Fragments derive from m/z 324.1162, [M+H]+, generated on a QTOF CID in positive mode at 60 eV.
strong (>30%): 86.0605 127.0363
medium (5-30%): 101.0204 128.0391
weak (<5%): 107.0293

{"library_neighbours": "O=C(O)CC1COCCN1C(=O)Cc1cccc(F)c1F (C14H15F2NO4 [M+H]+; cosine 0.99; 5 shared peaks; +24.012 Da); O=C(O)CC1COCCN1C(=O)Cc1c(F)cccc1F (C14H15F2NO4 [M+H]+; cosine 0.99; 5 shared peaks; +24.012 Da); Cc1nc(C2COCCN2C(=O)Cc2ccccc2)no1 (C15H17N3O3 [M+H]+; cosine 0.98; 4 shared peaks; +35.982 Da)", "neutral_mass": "323.1081", "formula": "C15H15F2N3O3", "smiles": "Cc1noc(C2COCCN2C(=O)Cc2ccc(F)cc2F)n1"}
